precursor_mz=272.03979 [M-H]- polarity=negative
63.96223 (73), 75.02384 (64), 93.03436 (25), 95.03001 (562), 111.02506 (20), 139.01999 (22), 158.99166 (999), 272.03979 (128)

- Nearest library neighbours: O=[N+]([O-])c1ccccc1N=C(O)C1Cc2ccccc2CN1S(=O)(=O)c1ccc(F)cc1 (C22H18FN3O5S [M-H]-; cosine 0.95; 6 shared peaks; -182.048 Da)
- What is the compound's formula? C11H12FNO4S
- Best-matching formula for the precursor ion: C11H11FNO4S-
- Formula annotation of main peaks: 158.99166 C6H4FO2S-; 95.03001 C6H4F-; 63.96223 O2S-
- Resolved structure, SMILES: c1(F)ccc(S(=O)(=O)N2CCCC2C(=O)O)cc1
- Which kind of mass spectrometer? Orbitrap ID-X, MSn scans merged into one pseudo-MS2
- Collision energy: stepped or merged NCE 20/30/40/60
